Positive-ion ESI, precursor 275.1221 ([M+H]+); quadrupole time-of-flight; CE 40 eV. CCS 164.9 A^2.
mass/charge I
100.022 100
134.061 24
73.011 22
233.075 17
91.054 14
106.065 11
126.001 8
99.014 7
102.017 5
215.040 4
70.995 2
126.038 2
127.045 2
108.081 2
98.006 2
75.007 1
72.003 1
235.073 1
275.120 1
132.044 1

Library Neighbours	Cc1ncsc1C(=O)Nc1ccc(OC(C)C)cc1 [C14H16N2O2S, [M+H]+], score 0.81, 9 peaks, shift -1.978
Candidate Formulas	C7H20ClFN6S (+2.0 ppm), C15H18N2OS (+3.1 ppm), C14H20ClFO2 (+4.5 ppm); 26 CHNOPSFCl formulas within 10 ppm
Formula	C15H18N2OS
Precursor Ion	C15H19N2OS+
Smiles	Cc1ccccc1N(C(=O)c1scnc1C)C(C)C
